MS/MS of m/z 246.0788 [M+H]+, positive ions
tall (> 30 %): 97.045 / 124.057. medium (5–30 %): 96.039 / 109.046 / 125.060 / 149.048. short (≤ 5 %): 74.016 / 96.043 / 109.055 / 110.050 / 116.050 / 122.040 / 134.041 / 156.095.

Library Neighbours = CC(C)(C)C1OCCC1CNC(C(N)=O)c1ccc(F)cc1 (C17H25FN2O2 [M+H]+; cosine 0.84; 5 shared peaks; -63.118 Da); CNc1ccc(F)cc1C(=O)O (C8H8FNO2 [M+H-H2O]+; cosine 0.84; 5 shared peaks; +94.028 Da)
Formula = C11H8FN5O
Diagnostic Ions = 109.046 = fluorobenzyl
Smiles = N#Cc1nncn1CC(=O)Nc1ccc(F)cc1
Instrument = Bruker timsTOF Pro 2
Collision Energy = 40 eV
Ccs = 160.8
